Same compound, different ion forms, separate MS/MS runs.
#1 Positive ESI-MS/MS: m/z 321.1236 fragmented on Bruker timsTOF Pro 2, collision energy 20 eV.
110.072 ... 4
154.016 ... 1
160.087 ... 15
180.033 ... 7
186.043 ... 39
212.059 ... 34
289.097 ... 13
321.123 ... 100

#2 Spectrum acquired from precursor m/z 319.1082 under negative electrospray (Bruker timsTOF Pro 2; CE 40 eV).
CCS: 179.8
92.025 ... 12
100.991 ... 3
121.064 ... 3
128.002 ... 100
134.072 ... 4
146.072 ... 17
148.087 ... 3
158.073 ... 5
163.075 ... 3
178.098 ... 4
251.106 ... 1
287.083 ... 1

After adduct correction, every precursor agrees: 320.1163 from 321.1236 as [M+H]+; 320.1155 from 319.1082 as [M-H]-.
Question: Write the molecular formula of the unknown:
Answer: C14H17ClN6O
Question: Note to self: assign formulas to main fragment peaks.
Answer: from the [M+H]+ precursor, 289.097 C13H14ClN6+; 212.059 C9H11ClN3O+; 186.043 C7H9ClN3O+; 180.033 C8H7ClN3+; 160.087 C9H10N3+
Question: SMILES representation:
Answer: COC1CC(c2nc(C3CC3)n[nH]2)N(c2ncc(Cl)cn2)C1
